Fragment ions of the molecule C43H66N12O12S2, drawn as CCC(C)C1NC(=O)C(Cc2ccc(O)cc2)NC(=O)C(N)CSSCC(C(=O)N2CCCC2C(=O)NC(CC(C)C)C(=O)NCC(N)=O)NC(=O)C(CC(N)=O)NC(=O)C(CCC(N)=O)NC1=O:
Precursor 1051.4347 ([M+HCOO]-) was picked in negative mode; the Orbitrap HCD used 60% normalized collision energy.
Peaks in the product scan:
mz[73.0401]=0.32 [C2H5N2O-];
mz[96.0085]=0.35;
mz[99.0192]=0.29;
mz[119.0496]=0.33;
mz[127.0506]=0.45;
mz[142.0612]=0.31;
mz[151.0867]=0.39;
mz[168.1135]=0.26 [C8H14N3O-];
mz[169.0971]=0.36;
mz[186.1237]=0.83;
mz[212.1029]=0.52;
mz[222.1237]=0.95;
mz[257.1608]=0.50;
mz[265.1657]=1.00;
mz[283.1399]=0.40;
mz[283.1764]=0.85
